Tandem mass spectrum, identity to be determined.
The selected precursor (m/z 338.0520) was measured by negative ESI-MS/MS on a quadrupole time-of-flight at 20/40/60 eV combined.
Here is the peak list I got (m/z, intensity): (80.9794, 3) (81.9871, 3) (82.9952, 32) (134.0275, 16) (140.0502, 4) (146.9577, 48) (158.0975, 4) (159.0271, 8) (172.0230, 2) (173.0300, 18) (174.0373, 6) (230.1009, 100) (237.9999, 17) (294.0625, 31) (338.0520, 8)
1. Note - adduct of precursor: [M-H]-
2. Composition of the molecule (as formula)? C15H17NO4S2
3. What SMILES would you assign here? CCCCN(c1ccccc1C(=O)O)S(=O)(=O)c1ccsc1
